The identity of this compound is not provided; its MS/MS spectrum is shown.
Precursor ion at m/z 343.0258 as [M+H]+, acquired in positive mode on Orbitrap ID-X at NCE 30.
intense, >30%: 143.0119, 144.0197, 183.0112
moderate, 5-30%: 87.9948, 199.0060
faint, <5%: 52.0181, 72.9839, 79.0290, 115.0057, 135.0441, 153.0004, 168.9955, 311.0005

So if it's [M+H]+, the molecule itself is 343.0258 - 1.0073 = 342.0185 Da.
5 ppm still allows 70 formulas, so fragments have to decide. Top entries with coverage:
C11H11N4O5PS -0.7 ppm, 100%
C14H7F4N2O2P +1.2 ppm, 100%
C12H11ClN4O4S -1.3 ppm, 100%
C9H5F2N8O3P -1.5 ppm, 100%
C12H11ClN4O4S and C11H11N4O5PS explain the fragments about equally well. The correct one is C12H11ClN4O4S (-1.3 ppm, RDBE 9).
Formulas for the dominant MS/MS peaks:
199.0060 C8H7O4S+, loss of C4H5ClN4
183.0112 C8H7O3S+, loss of C4H5ClN4O
143.0119 C4H4ClN4+, loss of C8H8O4S
135.0441 C8H7O2+, loss of C4H5ClN4O2S
79.0290 C4H3N2+, loss of C8H9ClN2O4S
Which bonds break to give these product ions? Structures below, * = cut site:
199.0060 *S(=O)(=O)c1ccccc1C(=O)OC
143.0119 *NNc1ccc(Cl)nn1
135.0441 *c1ccccc1C(=O)OC
79.0290 *c1ccc(*)nn1
The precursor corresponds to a C12H11ClN4O4S species with structure COC(=O)c1ccccc1S(=O)(=O)NNc1ccc(Cl)nn1.
